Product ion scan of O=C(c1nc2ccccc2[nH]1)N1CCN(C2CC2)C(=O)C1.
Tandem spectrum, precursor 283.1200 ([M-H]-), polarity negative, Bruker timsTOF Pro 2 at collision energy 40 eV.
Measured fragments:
- High (30-100%): 117.046
- Mid (5-30%): 116.038 116.051 143.061 144.032 182.072 199.039 200.084
- Low (0-5%): 130.053 139.051 142.040
